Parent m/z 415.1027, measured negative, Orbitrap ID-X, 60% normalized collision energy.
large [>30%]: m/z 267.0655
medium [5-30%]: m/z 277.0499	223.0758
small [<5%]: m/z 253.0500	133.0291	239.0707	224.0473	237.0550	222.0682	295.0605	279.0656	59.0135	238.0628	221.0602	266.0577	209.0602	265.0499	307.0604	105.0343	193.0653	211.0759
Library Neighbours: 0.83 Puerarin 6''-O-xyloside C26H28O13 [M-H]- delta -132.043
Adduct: [M-H]-
Formula: C21H20O9
Fragments: 277.0499 C17H9O4-; 267.0655 C16H11O4-; 253.0500 C15H9O4-; 239.0707 C15H11O3-; 224.0473 C14H8O3-; 223.0758 C15H11O2-; 133.0291 C8H5O2-
Np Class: Shikimates and Phenylpropanoids > Isoflavonoids
Groups: phenol, alcohol, benzene ring
Smiles: O=c1c(-c2ccc(O)cc2)coc2c(C3OC(CO)C(O)C(O)C3O)c(O)ccc12
Name: Puerarin
Reported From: Pueraria montana, Pueraria tuberosa, among others
